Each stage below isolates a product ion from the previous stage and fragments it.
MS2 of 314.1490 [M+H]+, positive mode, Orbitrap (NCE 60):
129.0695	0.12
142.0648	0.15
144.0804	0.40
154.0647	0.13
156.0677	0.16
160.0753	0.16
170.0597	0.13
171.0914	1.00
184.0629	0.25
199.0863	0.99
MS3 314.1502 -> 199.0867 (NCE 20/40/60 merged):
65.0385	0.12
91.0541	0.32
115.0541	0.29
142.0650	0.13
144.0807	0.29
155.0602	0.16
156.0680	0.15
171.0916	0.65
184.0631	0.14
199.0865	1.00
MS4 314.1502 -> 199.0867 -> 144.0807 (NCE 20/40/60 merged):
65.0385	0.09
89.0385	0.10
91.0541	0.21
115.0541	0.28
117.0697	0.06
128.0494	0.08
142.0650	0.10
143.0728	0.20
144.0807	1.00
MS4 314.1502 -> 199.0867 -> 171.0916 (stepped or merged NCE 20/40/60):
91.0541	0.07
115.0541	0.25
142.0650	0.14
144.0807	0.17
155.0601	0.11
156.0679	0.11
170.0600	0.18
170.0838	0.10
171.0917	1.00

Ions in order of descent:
C17H20N3O3+ -(C5H9NO2)-> C12H11N2O+ -(C2HNO)-> C10H10N+
C17H20N3O3+ -(C5H9NO2)-> C12H11N2O+ -(CO)-> C11H11N2+
1. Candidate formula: C17H19N3O3
2. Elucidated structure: Cc1ccccc1-c1ccc(=O)n(CC(=O)N2CCOCC2)n1
